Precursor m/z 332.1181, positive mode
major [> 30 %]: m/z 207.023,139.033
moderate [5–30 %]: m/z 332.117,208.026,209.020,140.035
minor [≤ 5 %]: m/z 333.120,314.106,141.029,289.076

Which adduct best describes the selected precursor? [M+H]+. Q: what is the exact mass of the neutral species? 331.1103. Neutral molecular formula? C15H17N5O2S. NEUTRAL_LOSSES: H2O (water) to 314.106. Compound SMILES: CCCc1cc(NC(=O)c2cnc3sc(C)c(C)n3c2=O)n[nH]1. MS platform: Bruker timsTOF Pro 2. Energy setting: 20/40/60 eV combined. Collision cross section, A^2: 179.1.
